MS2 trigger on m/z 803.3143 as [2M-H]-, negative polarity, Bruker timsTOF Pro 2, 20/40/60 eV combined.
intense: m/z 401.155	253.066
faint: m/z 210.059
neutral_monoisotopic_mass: 402.1613
Deduce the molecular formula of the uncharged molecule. C21H26N2O4S
Top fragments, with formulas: 210.059 C10H12NO2S-
SMILES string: Cc1ccccc1CC(CO)NC(=O)c1cccc(S(=O)(=O)NCC2CC2)c1
Structure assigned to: 3-[(cyclopropylmethyl)sulfamoyl]-N-[1-hydroxy-3-(2-methylphenyl)propan-2-yl]benzamide
